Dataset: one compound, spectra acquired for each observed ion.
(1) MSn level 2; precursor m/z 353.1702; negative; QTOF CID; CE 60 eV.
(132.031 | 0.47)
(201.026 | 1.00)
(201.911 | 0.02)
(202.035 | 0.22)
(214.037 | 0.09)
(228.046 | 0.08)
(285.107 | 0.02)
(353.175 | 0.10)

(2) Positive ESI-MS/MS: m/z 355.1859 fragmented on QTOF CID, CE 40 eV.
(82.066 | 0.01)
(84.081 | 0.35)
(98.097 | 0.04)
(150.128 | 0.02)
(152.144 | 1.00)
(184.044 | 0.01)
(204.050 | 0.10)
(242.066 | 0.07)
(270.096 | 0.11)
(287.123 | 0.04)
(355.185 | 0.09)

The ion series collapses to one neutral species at 354.1775 from 353.1702 as [M-H]-; 354.1786 from 355.1859 as [M+H]+.
FORMULA: C16H21F3N6
FRAGMENTS: from the [M+H]+ precursor, 270.096 C11H11F3N5+, 242.066 C9H7F3N5+, 204.050 C6H5F3N5+, 152.144 C10H18N+, 84.081 C5H10N+
SMILES: FC(F)(F)c1nc(NC2CCN(C3CCCC3)CC2)c2nc[nH]c2n1
NAME: N-(1-cyclopentylpiperidin-4-yl)-2-(trifluoromethyl)-9H-purin-6-amine
